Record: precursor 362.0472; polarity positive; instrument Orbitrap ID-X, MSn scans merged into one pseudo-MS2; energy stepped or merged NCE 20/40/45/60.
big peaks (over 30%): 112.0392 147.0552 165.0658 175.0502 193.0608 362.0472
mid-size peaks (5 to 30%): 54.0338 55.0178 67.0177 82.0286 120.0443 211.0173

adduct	[M+H]+
neutral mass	361.0402
formula	C12H15N3O6S2
groups	imide; sulfone; sulfonamide; pyridine
smiles	CS(=O)(=O)CCNS(=O)(=O)c1ccc(N2C(=O)CCC2=O)nc1
